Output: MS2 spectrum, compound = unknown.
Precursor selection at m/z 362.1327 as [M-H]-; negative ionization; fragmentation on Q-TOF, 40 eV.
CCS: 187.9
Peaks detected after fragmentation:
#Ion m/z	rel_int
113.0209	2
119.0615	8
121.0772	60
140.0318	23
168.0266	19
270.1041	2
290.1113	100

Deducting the [M-H]- adduct from the precursor gives 362.1327 + 1.0073 = 363.1400 Da.
Mass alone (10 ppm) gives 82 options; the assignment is C18H19F2N3O3, error +1.5 ppm, RDBE 10.
Fragment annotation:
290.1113 C15H14F2N3O-, loss of C3H4O2
168.0266 C8H4F2NO-, loss of C10H14N2O2
140.0318 C7H4F2N-, loss of C11H14N2O3
121.0772 C7H9N2-, loss of C11H9F2NO3
119.0615 C7H7N2-, loss of C11H11F2NO3
Fragments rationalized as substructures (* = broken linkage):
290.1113 *N(Cc1ccc(F)c(F)c1)C(=O)c1n[nH]c2c1CCCC2
168.0266 *C(=O)N(*)Cc1ccc(F)c(F)c1
140.0318 *N(*)Cc1ccc(F)c(F)c1
121.0772 *c1n[nH]c2c1CCCC2
Spectrum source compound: O=C(O)CCN(Cc1ccc(F)c(F)c1)C(=O)c1n[nH]c2c1CCCC2, C18H19F2N3O3.
